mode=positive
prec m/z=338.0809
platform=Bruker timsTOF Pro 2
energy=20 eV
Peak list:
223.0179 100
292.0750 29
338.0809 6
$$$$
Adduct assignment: [M+H]+
Write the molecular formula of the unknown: C14H15N3O5S
Functional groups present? carboxylic acid; amide; sulfone; pyridine; pyrrolidine; imidazole
Best-matching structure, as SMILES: CS(=O)(=O)c1nc(C(=O)N2CCCC2C(=O)O)c2ccccn12
Identity: (2R)-1-{3-methanesulfonylimidazo[1,5-a]pyridine-1-carbonyl}pyrrolidine-2-carboxylic acid
